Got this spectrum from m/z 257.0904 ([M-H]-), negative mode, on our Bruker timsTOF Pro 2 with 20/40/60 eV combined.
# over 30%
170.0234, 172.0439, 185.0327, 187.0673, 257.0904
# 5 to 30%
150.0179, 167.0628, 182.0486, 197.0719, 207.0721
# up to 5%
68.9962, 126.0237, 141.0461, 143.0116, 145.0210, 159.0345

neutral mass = 258.0980
precursor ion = C12H12F3N2O-
fragments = 207.0721 C11H9F2N2-, 197.0719 C12H9N2O-, 187.0673 C11H8FN2-, 185.0327 C8H4F3N2-, 170.0234 C8H3F3N-
formula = C12H13F3N2O
rdbe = 6
groups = alcohol; aniline nitrogen; nitrile; benzene ring; trifluoromethyl
smiles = CCC(CO)Nc1cc(C#N)ccc1C(F)(F)F
